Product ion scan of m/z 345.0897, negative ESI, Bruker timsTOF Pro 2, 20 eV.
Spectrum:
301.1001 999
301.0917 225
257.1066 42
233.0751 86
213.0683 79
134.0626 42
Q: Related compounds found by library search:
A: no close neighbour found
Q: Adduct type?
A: [M-H]-
Q: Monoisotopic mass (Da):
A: 346.0965
Q: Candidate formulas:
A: C13H11F5N6 (+1.3 ppm), C17H15FN2O5 (+1.4 ppm), C20H14F4O (-3.2 ppm), C13H19F4O4P (+3.7 ppm), C15H23O5PS (-9.8 ppm); 102 CHNOPSFCl formulas within 10 ppm
Q: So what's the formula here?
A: C17H15FN2O5
Q: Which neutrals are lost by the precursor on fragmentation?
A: CO2 (carbon dioxide) to 301.1001
Q: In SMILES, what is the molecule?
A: O=C(O)c1ccc(C(=O)NC2CCCN(c3ccccc3F)C2=O)o1
